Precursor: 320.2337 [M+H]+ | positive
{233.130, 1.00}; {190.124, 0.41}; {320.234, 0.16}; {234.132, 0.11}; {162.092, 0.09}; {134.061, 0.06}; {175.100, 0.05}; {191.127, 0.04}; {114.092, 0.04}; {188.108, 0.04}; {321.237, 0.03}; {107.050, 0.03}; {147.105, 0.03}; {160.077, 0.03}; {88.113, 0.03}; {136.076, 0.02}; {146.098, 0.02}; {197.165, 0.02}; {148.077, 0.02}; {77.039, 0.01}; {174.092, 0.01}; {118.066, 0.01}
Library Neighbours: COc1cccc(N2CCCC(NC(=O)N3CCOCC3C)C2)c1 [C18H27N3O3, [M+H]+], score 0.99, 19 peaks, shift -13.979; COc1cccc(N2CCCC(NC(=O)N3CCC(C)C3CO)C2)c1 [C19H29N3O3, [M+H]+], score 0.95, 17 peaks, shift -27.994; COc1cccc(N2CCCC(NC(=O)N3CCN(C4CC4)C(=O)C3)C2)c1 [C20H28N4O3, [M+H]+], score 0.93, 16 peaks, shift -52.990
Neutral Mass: 319.2260
Candidate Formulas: C11H29N9S (-0.8 ppm), C18H29N3O2 (+1.4 ppm), C15H30FN3O3 (-2.2 ppm), C17H34ClNO2 (-4.3 ppm), C15H33N3O2S (-9.2 ppm); 11 CHNOPSFCl formulas within 10 ppm
Formula: C18H29N3O2
Fragments: 233.130 C13H17N2O2+, 190.124 C12H16NO+, 162.092 C10H12NO+
Smiles: CCCN(CC)C(=O)NC1CCCN(c2cccc(OC)c2)C1
Name: 3-ethyl-1-[1-(3-methoxyphenyl)piperidin-3-yl]-3-propylurea
Instrument: Bruker timsTOF Pro 2
Collision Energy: 20/40/60 eV combined
Ccs: 187.3
